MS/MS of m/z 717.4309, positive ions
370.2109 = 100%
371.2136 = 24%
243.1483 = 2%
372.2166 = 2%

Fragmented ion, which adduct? [2M+Na]+. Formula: C19H29N3O3. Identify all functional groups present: amide; alcohol; methoxy; tertiary amine; benzene ring; pyrrolidine. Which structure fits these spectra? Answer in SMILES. COc1ccc(CN2CCCN(C(=O)CN3CCC(O)C3)CC2)cc1. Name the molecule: 2-(3-hydroxypyrrolidin-1-yl)-1-{4-[(4-methoxyphenyl)methyl]-1,4-diazepan-1-yl}ethan-1-one. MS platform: Bruker timsTOF Pro 2. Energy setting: 60 eV. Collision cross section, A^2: 256.4.
